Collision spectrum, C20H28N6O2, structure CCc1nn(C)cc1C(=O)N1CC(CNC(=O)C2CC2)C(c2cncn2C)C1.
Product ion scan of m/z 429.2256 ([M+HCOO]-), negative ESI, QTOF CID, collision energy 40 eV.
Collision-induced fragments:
# high (above 30% of base peak)
84.046 [C4H6NO-] / 152.083 [C7H10N3O-] / 230.130 [C13H16N3O-] / 298.167 [C16H20N5O-] / 383.220 [C20H27N6O2-]
# mid (5-30%)
218.131 [C12H16N3O-]
# low (below 5%)
133.080 / 190.095
Collision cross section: 208.0
